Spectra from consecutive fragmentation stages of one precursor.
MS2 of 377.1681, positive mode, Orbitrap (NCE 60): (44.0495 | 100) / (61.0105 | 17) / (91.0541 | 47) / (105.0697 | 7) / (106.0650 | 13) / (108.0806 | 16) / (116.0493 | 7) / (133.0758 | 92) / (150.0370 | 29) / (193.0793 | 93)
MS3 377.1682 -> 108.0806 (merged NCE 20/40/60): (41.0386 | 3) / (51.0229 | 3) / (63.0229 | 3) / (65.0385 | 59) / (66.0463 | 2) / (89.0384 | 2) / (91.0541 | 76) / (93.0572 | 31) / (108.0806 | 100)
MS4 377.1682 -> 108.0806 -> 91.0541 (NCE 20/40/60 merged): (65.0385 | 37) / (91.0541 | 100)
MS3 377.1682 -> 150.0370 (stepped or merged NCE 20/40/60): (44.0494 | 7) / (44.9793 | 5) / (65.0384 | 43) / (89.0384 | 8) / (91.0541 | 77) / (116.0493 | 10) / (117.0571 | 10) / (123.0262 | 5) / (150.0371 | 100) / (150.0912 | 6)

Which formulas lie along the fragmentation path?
C23H25N2OS+ -(C16H15NOS)-> C7H10N+ -(H3N)-> C7H7+
C23H25N2OS+ -(C15H17NO)-> C8H8NS+
{"adduct": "[M+H]+", "formula": "C23H24N2OS", "smiles": "Cc1ccccc1NC(S)=NCCOc1ccccc1Cc1ccccc1"}
